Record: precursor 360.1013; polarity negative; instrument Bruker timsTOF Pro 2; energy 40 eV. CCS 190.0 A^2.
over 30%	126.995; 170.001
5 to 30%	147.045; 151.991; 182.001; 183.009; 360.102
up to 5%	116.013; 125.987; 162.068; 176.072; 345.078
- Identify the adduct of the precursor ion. [M-H]-
- Mass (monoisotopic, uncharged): 361.1081
- Formula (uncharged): C19H20ClNO4
- Fragment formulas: 170.001 C7H5ClNO2-, 147.045 C9H7O2-, 126.995 C6H4ClO-
- Putative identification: 4-chloro-2-(7,8-dimethoxy-2,3,4,5-tetrahydro-1H-3-benzazepine-3-carbonyl)phenol
- Structure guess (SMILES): c12cc(OC)c(OC)cc1CCN(C(=O)c1cc(Cl)ccc1O)CC2
